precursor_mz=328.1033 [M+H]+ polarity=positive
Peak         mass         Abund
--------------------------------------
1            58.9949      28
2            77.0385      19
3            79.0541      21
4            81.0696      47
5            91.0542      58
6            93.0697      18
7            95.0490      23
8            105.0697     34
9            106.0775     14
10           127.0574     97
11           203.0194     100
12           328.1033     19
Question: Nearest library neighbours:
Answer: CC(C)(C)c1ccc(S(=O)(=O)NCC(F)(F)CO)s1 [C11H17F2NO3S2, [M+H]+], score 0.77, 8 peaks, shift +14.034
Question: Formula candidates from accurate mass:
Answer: C15H21NO3S2 (-0.8 ppm), C13H15F2N5OS (-1.6 ppm), C10H22ClN5OS2 (+1.8 ppm), C15H19ClFN3S (-3.7 ppm); 27 CHNOPSFCl formulas within 5 ppm
Question: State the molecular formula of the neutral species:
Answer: C15H21NO3S2
Question: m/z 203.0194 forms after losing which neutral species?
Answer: C7H11NO
Question: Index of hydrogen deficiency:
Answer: 6
Question: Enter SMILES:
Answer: CC(C)(C)c1ccc(S(=O)(=O)NC(=O)C2CC=CCC2)s1
Question: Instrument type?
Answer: Orbitrap ID-X, MSn scans merged into one pseudo-MS2
Question: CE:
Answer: stepped or merged NCE 20/30/40/60
